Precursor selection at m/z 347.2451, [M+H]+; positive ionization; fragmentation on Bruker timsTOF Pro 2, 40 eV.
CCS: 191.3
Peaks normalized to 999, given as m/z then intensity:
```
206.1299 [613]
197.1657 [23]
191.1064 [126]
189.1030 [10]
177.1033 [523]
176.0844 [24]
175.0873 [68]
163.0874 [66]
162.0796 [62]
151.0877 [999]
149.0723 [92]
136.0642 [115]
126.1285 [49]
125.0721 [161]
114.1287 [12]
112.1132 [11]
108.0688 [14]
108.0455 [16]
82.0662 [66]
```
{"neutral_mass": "346.2369", "formula": "C19H30N4O2", "rdbe": "7", "smiles": "N1(C(=O)CN2CCN(c3ccc(OC)cn3)CC2)CC(C)CC(C)C1"}
